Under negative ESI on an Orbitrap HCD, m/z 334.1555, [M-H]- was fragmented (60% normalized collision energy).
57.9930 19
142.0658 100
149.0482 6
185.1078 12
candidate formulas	C20H21N3O2 (-1.8 ppm), C15H21F4N3O (+2.1 ppm), C12H23ClFN7O (-2.6 ppm), C13H21N9S (-3.8 ppm), C13H26FN5S2 (+4.2 ppm); 18 CHNOPSFCl formulas within 5 ppm
formula	C20H21N3O2
fragments	185.1078 C12H13N2-; 149.0482 C8H7NO2-; 142.0658 C10H8N-; 57.9930 CNO2-
rdbe	12
smiles	CN1CCc2c(c3ccccc3n2Cc2ccc(C(=O)NO)cc2)C1
name	Tubastatin A
